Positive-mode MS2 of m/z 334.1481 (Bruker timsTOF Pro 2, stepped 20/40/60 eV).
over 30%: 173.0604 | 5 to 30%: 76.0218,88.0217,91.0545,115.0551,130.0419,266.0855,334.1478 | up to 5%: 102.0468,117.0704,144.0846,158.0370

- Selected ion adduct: [M+H]+
- Give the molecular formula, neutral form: C18H23NO3S
- Can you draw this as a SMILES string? CCc1ccc2occ(C(=O)N3CCS(=O)C(C)(C)CC3)c2c1
